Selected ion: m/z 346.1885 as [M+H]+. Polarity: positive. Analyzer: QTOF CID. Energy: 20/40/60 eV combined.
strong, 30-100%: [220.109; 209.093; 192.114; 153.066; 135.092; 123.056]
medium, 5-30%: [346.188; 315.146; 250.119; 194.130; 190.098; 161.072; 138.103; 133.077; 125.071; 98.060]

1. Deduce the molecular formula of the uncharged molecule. C17H23N5O3
2. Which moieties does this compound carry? amide; lactam; pyrazole
3. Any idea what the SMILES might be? CCc1onc(C)c1NC(=O)C1CC(=O)N(C)C1c1cnn(C)c1C
